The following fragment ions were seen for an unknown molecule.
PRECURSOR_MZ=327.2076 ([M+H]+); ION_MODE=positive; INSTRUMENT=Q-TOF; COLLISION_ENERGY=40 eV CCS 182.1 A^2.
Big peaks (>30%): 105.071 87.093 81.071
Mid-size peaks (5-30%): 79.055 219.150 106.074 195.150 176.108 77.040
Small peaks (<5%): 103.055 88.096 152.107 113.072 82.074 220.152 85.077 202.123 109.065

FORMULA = C20H26N2O2
GROUPS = amide; benzene ring; piperazine
SMILES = Cc1ccc(CC(=O)N2CCN(C(=O)C3CC=CCC3)CC2)cc1
NAME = 1-[4-(cyclohex-3-ene-1-carbonyl)piperazin-1-yl]-2-(4-methylphenyl)ethan-1-one
